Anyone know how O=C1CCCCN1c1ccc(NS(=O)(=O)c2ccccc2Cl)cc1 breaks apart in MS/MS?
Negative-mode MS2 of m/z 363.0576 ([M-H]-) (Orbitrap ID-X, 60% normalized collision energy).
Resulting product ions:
strong (>30%): 189.103 188.095 180.069 299.095
medium (5-30%): 244.031 174.962 105.046 263.119 363.060
